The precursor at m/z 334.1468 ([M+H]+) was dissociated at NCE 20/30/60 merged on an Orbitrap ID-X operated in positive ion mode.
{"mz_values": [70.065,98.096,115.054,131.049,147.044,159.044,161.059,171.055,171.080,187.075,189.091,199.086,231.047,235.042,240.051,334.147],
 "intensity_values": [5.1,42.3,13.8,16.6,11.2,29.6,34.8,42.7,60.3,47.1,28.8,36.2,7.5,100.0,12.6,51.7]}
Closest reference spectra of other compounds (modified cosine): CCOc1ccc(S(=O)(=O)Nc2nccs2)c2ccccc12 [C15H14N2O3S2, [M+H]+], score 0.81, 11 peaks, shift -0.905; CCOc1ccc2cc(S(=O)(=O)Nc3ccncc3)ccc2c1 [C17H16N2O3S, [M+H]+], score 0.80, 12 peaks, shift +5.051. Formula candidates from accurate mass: C16H25F2NS2 (-0.4 ppm), C18H23NO3S (-1.0 ppm), C11H17F6N5 (+2.1 ppm), C12H26Cl2FN3O2 (+2.7 ppm), C11H20FN7O2S (+3.6 ppm); 23 CHNOPSFCl formulas within 5 ppm. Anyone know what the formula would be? C18H23NO3S. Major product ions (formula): 235.042 C12H11O3S+, 231.047 C13H11O2S+, 171.080 C12H11O+, 115.054 C9H7+, 98.096 C6H12N+. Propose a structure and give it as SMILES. CCOc1ccc2cc(S(=O)(=O)N3CCCCCC3)ccc2c1. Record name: 1-(6-ethoxynaphthalen-2-yl)sulfonylazepane.
